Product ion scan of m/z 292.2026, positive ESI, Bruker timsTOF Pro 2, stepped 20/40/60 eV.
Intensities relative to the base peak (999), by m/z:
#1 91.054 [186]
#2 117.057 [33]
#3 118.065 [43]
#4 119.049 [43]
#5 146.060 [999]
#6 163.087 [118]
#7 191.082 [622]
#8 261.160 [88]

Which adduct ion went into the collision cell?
[M+H]+
Exact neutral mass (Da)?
291.1947
Determine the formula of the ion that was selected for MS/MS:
C16H26N3O2+
Label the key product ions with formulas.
261.160 C15H21N2O2+; 191.082 C10H11N2O2+; 163.087 C9H11N2O+; 146.060 C9H8NO+; 119.049 C8H7O+; 118.065 C8H8N+; 117.057 C8H7N+; 91.054 C7H7+
m/z 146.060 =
C9H8NO+
So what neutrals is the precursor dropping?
CH5N (methylamine) to 261.160
What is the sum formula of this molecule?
C16H25N3O2
Degrees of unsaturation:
6
List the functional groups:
amide, aniline nitrogen, benzene ring
Give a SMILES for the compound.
N(C)C(=O)c1c(C)cccc1NCC(=O)NC(C)(C)CC
